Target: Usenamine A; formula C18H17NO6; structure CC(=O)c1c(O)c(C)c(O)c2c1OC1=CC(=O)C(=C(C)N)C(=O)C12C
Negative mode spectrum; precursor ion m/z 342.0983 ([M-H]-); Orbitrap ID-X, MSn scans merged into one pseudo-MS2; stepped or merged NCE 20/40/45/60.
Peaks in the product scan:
mz,intensity
342.098,100
312.051,79
65.998,24
327.075,23
231.066,17
286.048,15
82.029,15
212.035,14
